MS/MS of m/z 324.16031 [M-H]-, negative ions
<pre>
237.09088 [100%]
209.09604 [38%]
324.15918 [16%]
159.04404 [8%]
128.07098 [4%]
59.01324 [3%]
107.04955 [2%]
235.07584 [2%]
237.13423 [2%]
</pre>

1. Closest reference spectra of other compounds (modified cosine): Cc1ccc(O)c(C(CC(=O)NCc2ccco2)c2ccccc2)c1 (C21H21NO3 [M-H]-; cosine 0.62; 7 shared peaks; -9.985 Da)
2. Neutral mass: 325.1678
3. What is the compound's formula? C20H23NO3
4. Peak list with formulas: 237.09088 C16H13O2-; 209.09604 C15H13O-; 159.04404 C10H7O2-; 128.07098 C6H10NO2-
5. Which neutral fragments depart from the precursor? C4H9NO (morpholine) to 237.09088
6. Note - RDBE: 10
7. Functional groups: amide, phenol, benzene ring, morpholine
8. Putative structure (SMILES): Cc1ccc(C(CC(=O)N2CCOCC2)c2ccccc2)c(O)c1
9. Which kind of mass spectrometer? Orbitrap ID-X
10. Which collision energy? NCE 30%
